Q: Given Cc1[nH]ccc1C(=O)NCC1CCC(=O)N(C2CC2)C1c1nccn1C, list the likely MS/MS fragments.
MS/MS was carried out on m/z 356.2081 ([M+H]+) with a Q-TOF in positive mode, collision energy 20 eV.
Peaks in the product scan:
dominant (>30%):
356.2092 / 220.1453
intermediate (5-30%):
249.1719 / 232.1448 / 299.1505 / 163.0874 / 150.0921
minor (<5%):
192.1142 / 108.0447 / 275.1511
CCS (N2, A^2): 184.5
